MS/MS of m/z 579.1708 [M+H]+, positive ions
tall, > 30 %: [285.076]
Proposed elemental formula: C27H30O14. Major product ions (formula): 285.076 C16H13O5+. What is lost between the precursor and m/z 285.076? C11H18O9. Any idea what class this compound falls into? Phenylpropanoids and polyketides > Flavonoids. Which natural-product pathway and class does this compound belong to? Shikimates and Phenylpropanoids; Flavonoids. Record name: Yuankanin. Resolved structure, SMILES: COc1cc(OC2OC(COC3OCC(O)C(O)C3O)C(O)C(O)C2O)c2c(=O)cc(-c3ccc(O)cc3)oc2c1. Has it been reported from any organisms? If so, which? Daphne pedunculata, Daphne gnidium, Daphne feddei, among others. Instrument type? Orbitrap ID-X. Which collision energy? NCE 20%.
